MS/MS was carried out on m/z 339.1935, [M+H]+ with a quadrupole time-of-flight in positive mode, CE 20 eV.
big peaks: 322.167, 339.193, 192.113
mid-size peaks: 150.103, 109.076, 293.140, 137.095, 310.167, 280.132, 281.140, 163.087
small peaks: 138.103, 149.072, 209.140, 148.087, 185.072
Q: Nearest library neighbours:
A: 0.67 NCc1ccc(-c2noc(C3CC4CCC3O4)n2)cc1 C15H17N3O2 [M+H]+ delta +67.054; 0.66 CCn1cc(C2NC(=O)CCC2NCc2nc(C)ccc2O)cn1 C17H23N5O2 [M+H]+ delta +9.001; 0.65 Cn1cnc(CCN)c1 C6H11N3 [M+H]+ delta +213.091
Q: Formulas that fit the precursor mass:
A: C18H22N6O (+2.1 ppm), C12H24F2N6O3 (-4.6 ppm), C23H24F2 (+4.8 ppm), C22H26O3 (-5.8 ppm), C11H27N6O4P (+9.1 ppm); 35 CHNOPSFCl formulas within 10 ppm
Q: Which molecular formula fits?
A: C18H22N6O
Q: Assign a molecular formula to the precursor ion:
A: C18H23N6O+
Q: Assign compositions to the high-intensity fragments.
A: 322.167 C18H20N5O+; 310.167 C17H20N5O+; 293.140 C17H17N4O+; 281.140 C16H17N4O+; 280.132 C16H16N4O+; 150.103 C8H12N3+; 138.103 C7H12N3+; 109.076 C6H9N2+
Q: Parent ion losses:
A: H3N (ammonia) to 322.167
Q: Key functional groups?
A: primary amine, secondary amine, benzene ring, pyrrolidine, pyrazole
Q: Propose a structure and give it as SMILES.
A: c1(-c2ccc(CN)cc2)noc(C2CNCC2c2cnn(C)c2C)n1
